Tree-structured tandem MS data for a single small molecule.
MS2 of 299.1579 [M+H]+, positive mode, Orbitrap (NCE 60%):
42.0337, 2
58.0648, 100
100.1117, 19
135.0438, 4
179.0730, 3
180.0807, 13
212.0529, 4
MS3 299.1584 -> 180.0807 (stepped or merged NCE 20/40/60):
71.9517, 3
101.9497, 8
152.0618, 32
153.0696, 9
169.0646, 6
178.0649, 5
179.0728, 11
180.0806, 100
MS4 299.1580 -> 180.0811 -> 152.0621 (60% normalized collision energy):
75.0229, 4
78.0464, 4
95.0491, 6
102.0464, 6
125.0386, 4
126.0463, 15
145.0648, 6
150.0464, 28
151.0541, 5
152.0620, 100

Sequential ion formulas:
C18H23N2S+ -(C5H13NS)-> C13H10N+ -(CH2N)-> C12H8+
Which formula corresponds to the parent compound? C18H22N2S. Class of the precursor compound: Phenothiazines. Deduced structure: CC(CN(C)C)CN1c2ccccc2Sc2ccccc21. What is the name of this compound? trimeprazine.
